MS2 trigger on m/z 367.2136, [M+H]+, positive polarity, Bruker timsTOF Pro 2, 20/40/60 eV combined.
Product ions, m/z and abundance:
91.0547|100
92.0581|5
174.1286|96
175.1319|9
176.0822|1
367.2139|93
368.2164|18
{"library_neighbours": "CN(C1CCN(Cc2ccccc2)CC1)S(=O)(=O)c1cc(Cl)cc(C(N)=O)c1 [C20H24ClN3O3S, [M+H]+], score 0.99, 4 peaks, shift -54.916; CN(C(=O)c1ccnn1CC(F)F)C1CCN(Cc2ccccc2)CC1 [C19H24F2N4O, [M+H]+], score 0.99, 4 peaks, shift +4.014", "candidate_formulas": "C15H32Cl2N6 (-0.6 ppm), C21H26N4O2 (+2.0 ppm), C20H31ClN2O2 (-3.0 ppm), C21H34OS2 (+3.3 ppm), C16H32FN2O4P (-5.6 ppm); 42 CHNOPSFCl formulas within 10 ppm", "formula": "C21H26N4O2", "fragments": "174.1286 C12H16N+; 91.0547 C7H7+", "smiles": "CN(C(=O)c1cc(=O)[nH]c(C2CC2)n1)C1CCN(Cc2ccccc2)CC1", "name": "N-(1-benzylpiperidin-4-yl)-2-cyclopropyl-N-methyl-6-oxo-1,6-dihydropyrimidine-4-carboxamide"}
